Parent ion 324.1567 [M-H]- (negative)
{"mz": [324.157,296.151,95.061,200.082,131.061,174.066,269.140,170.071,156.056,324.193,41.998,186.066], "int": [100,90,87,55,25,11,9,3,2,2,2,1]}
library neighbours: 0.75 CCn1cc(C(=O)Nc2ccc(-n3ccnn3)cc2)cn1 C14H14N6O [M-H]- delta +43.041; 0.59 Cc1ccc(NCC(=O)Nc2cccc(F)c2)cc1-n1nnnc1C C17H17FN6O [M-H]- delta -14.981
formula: C16H19N7O
smiles: N(CCn1nc(C)cc1C)C(=O)c1ccc(C)c(-n2cnnn2)c1
name: EiM08-40251
instrument: Orbitrap ID-X
collision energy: NCE 20%
